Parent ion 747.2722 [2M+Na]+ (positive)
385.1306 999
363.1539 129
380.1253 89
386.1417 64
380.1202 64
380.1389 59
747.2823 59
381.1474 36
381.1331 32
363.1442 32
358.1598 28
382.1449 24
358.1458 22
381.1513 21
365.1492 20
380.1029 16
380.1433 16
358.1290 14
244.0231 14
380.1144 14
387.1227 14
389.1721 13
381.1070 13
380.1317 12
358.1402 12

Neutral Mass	362.1413
Formula	C17H22N4O3S
Instrument	Bruker timsTOF Pro 2
Collision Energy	20 eV
Ccs	276.4
